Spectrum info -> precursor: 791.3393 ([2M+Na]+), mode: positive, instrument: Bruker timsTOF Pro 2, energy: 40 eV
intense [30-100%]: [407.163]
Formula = C19H24N6OS
Fragments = 407.163 C19H24N6NaOS+
